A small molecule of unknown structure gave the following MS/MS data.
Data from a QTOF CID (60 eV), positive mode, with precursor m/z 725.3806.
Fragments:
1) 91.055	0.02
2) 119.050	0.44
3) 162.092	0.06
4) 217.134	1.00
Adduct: [2M+H]+
Formula: C20H22N6O
Smiles: Cc1ccc(C(=O)N2CCN(Cc3nnnn3-c3ccccc3)CC2)cc1
